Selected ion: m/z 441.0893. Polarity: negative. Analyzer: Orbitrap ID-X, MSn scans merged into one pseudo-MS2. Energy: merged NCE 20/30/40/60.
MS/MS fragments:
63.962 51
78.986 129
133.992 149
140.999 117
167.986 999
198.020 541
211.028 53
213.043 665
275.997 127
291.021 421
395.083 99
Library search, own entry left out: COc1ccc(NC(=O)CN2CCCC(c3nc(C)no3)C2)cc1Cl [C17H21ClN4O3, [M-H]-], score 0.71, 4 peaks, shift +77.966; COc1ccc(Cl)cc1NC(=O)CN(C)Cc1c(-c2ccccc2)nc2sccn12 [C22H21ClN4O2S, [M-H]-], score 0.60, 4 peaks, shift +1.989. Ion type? [M+HCOO]-. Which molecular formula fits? C18H21ClN2O4S. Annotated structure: COc1ccc(NC(=O)CN(CCc2ccccc2)S(C)(=O)=O)cc1Cl.
